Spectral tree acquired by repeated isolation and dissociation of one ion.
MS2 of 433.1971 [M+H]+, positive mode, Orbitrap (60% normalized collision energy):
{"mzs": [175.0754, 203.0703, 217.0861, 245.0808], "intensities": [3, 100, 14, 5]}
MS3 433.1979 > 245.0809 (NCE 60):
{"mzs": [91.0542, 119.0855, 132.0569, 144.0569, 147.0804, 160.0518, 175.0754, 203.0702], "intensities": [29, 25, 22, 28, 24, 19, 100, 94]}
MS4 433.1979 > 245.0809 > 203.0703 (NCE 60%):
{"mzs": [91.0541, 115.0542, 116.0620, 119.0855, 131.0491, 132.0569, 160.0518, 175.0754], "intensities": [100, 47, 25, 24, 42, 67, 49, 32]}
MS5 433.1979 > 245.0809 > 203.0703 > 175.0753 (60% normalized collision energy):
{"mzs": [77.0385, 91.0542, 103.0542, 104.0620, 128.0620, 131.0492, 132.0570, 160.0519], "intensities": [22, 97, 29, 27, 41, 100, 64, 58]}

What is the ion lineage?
C22H29N2O7+ -(C8H16N2O3)-> C14H13O4+ -(C2H2O)-> C12H11O3+ -(CO)-> C11H11O2+
Identify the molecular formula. C22H28N2O7. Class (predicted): Carboxylic acids and derivatives. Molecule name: EiM07-28458. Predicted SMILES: Cc1c(CCC(=O)NCC(=O)NC(CC(C)C)C(=O)O)c(=O)oc2c(C)c(O)ccc12.
